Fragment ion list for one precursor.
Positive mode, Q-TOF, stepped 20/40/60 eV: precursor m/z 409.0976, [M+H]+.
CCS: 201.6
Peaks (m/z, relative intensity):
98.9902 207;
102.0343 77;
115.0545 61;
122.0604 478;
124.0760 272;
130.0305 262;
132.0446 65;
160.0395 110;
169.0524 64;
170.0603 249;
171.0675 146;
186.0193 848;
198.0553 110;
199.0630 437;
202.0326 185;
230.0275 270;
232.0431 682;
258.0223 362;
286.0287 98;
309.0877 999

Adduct [M+H]+ -> M = 409.0976 - 1.0073 = 408.0903 Da
Formula: C20H16N4O4S, +2.7 ppm, RDBE 15 (one of 227 candidates at 10 ppm).
Product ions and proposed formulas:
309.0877 C17H13N2O4+, loss of C3H4N2S
286.0287 C13H8N3O3S+, loss of C7H9NO
186.0193 C10H4NO3+, loss of C10H13N3OS
160.0395 C9H6NO2+, loss of C11H11N3O2S
132.0446 C8H6NO+, loss of C12H11N3O3S
124.0760 C7H10NO+, loss of C13H7N3O3S
122.0604 C7H8NO+, loss of C13H9N3O3S
102.0343 C7H4N+, loss of C13H13N3O4S
Fragment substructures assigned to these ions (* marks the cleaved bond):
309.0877 *C(=O)Nc1c(C(=O)Nc2ccc(OC)cc2)oc2ccccc12
286.0287 *C(=O)c1oc2ccccc2c1NC(=O)c1snnc1C
186.0193 *C(=O)Nc1c(C(*)=O)oc2ccccc12
132.0446 *Nc1c(*)oc2ccccc12
Spectrum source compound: COc1ccc(NC(=O)c2oc3ccccc3c2NC(=O)c2snnc2C)cc1, C20H16N4O4S.
